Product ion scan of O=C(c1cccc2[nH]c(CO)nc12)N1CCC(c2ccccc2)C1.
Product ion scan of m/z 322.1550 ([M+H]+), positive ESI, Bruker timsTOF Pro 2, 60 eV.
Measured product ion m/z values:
75.0237 = 3 [C6H3+] | 102.0347 = 35 [C7H4N+] | 129.0456 = 54 [C8H5N2+] | 130.0426 = 9 [C7H4N3+] | 157.0406 = 100 [C9H5N2O+] | 175.0516 = 6 [C9H7N2O2+]
